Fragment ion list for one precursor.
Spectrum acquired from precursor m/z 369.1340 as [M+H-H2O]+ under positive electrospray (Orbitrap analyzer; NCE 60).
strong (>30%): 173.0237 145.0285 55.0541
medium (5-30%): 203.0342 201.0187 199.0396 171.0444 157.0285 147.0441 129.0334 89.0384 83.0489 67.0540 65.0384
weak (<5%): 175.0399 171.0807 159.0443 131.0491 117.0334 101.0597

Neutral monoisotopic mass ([M+H-H2O]+): 369.1340 + 17.0033 = 386.1373 Da
A 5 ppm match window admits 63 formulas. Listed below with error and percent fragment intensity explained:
C14H22N6O5S +0.1 ppm, 100%
C12H24F2N6O2S2 +0.7 ppm, 77%
C18H23FO8 -1.1 ppm, 95%
C21H22O7 +1.9 ppm, 100%
C19H24F2O4S +2.5 ppm, 100%
Tied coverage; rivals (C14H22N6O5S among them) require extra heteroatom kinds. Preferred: C21H22O7, +1.9 ppm, RDBE 11.
Main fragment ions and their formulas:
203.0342 C11H7O4+, loss of C10H14O2
173.0237 C10H5O3+, loss of C11H16O3
157.0285 C10H5O2+, loss of C11H16O4
83.0489 C5H7O+, loss of C16H14O5
55.0541 C4H7+, loss of C17H14O6
Substructures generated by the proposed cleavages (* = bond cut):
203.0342 *Oc1c2occc2cc2ccc(=O)oc12
83.0489 *C(=O)C(C)=CC
55.0541 *C(C)=CC
What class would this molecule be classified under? Phenylpropanoids and polyketides > Coumarins and derivatives > Furanocoumarins
Output: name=Tomasin; formula=C21H22O7; smiles=CC=C(C)C(=O)OC(COc1c2occc2cc2ccc(=O)oc12)C(C)(C)O
